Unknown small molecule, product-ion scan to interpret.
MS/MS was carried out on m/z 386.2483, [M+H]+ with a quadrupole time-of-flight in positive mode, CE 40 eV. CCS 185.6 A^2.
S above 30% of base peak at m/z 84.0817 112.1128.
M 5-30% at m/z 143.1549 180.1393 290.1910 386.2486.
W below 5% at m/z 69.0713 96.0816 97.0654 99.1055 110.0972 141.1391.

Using [M+H]+, the arithmetic 386.2483 - 1.0073 gives 385.2410 Da for M.
formula_candidates=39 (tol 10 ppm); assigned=C19H35N3O3S; error=+2.9 ppm; rdbe=4
Given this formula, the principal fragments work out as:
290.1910 C13H28N3O2S+, loss of C6H8O
180.1393 C11H18NO+, loss of C8H18N2O2S
143.1549 C8H19N2+, loss of C11H17NO3S
112.1128 C7H14N+, loss of C12H22N2O3S
84.0817 C5H10N+, loss of C14H26N2O3S; tetrahydropyridinium (piperidine type)
Cleaved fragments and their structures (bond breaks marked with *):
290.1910 *N1CCCC(S(=O)(=O)N(C)CC2CCN(C)CC2)C1
180.1393 *C1CCCN(C(=O)C2CCCC2)C1
143.1549 *N(C)CC1CCN(C)CC1
112.1128 *CC1CCN(C)CC1
The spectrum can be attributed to 1-cyclopentanecarbonyl-N-methyl-N-[(1-methylpiperidin-4-yl)methyl]piperidine-3-sulfonamide, C19H35N3O3S, CN1CCC(CN(C)S(=O)(=O)C2CCCN(C(=O)C3CCCC3)C2)CC1.
